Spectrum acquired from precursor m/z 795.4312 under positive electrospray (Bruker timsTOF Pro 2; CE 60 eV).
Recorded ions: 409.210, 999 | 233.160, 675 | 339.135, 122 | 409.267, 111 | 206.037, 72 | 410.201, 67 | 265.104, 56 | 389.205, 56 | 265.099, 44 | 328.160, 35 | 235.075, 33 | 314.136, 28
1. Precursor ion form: [2M+Na]+
2. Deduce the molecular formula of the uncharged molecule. C22H30N2O4
3. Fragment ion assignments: 409.210 C22H30N2NaO4+
4. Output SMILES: CC1CCCN(C(=O)C2CCN(C(=O)CC(C(=O)O)c3ccccc3)CC2)C1
